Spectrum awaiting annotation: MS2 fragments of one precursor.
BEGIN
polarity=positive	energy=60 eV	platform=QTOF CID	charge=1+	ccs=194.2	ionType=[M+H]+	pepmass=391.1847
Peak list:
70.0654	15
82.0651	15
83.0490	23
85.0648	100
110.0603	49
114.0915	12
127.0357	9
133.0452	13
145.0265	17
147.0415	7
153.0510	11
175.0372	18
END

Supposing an [M+H]+ ion, M works out to 391.1847 - 1.0073 = 390.1774 Da.
A 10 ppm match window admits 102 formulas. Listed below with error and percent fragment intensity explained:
C13H23FN8O5 -0.3 ppm, 92%
C18H25F3N2O4 +2.0 ppm, 100%
C16H22N8O4 +2.6 ppm, 91%
Preferred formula C18H25F3N2O4 -- +2.0 ppm, RDBE 6, strongest fragment support.
My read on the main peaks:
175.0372 C8H6F3O+, loss of C10H20N2O3
145.0265 C7H4F3+, loss of C11H22N2O4
110.0603 C6H8NO+, loss of C12H18F3NO3
85.0648 C5H9O+, loss of C13H17F3N2O3
83.0490 C5H7O+, loss of C13H19F3N2O3
Fragment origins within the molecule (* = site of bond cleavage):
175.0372 *COc1ccc(C(F)(F)F)cc1
145.0265 *c1ccc(C(F)(F)F)cc1
110.0603 *C(=O)C1(*)CCNCC1
Compound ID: N-{2-hydroxy-3-[4-(trifluoromethyl)phenoxy]propyl}-4-methoxy-N-methylpiperidine-4-carboxamide; molecular formula C18H25F3N2O4; SMILES COC1(C(=O)N(C)CC(O)COc2ccc(C(F)(F)F)cc2)CCNCC1
